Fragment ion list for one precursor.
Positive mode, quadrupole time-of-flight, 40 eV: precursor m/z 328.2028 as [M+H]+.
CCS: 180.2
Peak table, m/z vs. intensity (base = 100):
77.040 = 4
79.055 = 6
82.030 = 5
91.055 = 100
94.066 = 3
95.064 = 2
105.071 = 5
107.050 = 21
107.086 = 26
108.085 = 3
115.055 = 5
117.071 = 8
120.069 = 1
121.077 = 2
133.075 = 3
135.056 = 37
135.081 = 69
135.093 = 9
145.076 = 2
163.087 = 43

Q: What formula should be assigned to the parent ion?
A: C19H26N3O2+
Q: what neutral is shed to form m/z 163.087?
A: C10H15NO
Q: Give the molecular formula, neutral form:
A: C19H25N3O2
Q: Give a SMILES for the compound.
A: CCOc1ccccc1CN(C)C(=O)c1cn(C)nc1C1CCC1
